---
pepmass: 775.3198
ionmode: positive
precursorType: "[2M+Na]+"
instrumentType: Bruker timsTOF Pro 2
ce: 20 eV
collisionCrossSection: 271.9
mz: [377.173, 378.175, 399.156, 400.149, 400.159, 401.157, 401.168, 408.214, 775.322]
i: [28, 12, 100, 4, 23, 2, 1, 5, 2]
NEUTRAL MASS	376.1648
FORMULA	C20H20N6O2
